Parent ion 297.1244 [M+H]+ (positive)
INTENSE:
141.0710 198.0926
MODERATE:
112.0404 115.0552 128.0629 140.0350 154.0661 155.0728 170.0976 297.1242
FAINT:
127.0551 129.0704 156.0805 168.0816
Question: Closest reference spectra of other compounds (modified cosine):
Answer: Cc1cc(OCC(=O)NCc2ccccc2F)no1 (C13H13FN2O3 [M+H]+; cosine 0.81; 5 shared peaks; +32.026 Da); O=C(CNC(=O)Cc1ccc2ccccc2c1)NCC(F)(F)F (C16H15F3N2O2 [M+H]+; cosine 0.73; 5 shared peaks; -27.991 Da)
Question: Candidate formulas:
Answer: C14H23ClF2S (-2.0 ppm), C17H16N2O3 (+3.5 ppm), C10H13FN8O2 (+8.7 ppm); 33 CHNOPSFCl formulas within 10 ppm
Question: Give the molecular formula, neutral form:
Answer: C17H16N2O3
Question: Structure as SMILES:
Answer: Cc1cc(OCC(=O)N(C)c2cccc3ccccc23)no1
Question: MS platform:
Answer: Bruker timsTOF Pro 2
Question: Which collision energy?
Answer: 20/40/60 eV combined
Question: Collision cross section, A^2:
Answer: 167.1
